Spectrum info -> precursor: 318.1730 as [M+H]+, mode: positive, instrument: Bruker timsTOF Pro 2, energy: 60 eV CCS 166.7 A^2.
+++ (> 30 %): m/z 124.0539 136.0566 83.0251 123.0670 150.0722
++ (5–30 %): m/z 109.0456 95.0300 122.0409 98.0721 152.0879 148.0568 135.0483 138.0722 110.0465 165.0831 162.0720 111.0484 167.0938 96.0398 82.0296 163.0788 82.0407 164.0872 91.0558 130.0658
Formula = C16H20FN5O
Smiles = Cc1nc(C(=O)N2CCN(c3cccc(F)c3)CC2C)n(C)n1
